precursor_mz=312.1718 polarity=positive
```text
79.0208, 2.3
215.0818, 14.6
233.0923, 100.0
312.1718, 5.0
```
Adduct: [M+H-H2O]+
Formula: C18H23N3O3
Smiles: COc1ccc(C)cc1-n1ccc(C(=O)N(C)CC(O)C2CC2)n1
Instrument: Orbitrap ID-X
Collision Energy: NCE 30
